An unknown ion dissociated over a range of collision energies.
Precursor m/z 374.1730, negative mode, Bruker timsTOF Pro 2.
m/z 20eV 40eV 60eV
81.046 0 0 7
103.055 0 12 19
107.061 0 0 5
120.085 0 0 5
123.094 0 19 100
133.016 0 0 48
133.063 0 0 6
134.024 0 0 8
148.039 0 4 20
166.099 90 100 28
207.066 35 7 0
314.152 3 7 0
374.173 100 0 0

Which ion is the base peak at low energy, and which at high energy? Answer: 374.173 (C19H24N3O5-) and 123.094 (C7H11N2-), respectively.
Question: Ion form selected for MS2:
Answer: [M-H]-
Question: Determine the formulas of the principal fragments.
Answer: 207.066 C11H11O4-, 166.099 C8H12N3O-, 123.094 C7H11N2-, 103.055 C8H7-
Question: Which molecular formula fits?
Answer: C19H25N3O5
Question: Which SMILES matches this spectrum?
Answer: COc1ccc(C(CC(=O)O)NC(=O)c2cc(C(C)(C)C)n[nH]2)cc1OC
